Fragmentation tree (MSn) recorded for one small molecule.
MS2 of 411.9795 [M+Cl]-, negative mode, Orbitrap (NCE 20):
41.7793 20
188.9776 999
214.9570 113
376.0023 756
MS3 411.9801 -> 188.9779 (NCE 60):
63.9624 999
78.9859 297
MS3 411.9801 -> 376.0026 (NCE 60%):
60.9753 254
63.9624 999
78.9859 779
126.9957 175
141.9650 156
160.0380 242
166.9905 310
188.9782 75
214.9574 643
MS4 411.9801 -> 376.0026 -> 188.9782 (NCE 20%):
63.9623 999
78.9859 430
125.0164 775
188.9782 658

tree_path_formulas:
C15H11Cl2F3NO3S- -(C8H5ClF3NO)-> C7H6ClO2S-
C15H11Cl2F3NO3S- -(ClH)-> C15H10ClF3NO3S- -(C8H4F3NO)-> C7H6ClO2S-
formula: C15H11ClF3NO3S
name: 2-(4-chlorobenzenesulfonyl)-N-[4-(trifluoromethyl)phenyl]acetamide
smiles: O=C(CS(=O)(=O)c1ccc(Cl)cc1)Nc1ccc(C(F)(F)F)cc1
